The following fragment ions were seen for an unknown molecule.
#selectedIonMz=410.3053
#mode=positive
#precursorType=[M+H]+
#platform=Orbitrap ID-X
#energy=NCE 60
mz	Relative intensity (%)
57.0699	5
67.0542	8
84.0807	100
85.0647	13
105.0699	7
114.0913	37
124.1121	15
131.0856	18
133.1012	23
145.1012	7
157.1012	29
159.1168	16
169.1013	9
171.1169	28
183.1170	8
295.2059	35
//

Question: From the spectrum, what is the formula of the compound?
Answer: C27H39NO2
Question: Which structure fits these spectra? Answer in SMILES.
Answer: Cc1c(C(C)C2NCC(C)CC2O)ccc2c1CC1C2CC=C2CC(O)CCC21C
Question: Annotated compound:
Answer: Veratramine
Question: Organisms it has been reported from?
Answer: Veratrum dahuricum, Veratrum viride, Veratrum grandiflorum and others
